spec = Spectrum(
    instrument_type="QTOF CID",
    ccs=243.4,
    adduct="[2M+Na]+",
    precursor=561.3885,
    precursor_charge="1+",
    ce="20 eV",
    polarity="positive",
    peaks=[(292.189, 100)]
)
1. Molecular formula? C15H27NO3
2. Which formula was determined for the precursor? C30H54N2NaO6+
3. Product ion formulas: 292.189 C15H27NNaO3+
4. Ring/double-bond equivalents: 3
